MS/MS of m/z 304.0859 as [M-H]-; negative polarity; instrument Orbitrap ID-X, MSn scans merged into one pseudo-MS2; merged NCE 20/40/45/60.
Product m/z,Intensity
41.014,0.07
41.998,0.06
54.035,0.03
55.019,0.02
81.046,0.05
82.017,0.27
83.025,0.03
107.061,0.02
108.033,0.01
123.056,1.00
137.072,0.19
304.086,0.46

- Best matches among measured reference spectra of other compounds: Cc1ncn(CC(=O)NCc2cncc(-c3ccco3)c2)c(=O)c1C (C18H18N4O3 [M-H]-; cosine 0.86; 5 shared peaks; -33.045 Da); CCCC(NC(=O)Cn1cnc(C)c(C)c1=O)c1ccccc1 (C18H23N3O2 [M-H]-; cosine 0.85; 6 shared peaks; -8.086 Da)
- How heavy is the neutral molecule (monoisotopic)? 305.0931
- Molecular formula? C15H16ClN3O2
- Predicted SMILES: Cc1ccc(NC(=O)Cn2cnc(C)c(C)c2=O)cc1Cl
